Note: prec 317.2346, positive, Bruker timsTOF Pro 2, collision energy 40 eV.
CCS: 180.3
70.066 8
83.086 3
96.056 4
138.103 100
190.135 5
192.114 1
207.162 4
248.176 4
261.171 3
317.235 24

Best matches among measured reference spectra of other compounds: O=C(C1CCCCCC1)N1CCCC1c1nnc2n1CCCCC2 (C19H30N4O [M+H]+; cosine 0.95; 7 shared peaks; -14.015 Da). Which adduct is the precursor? [M+H]+. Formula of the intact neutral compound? C18H28N4O. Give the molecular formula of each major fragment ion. 190.135 C11H16N3+; 138.103 C7H12N3+; 70.066 C4H8N+. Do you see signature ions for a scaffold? 70.066 = pyrrolinium (proline/pyrrolidine immonium). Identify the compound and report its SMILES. CC1(C)CC(C(=O)N2CCCC2c2nnc3n2CCCCC3)C1.
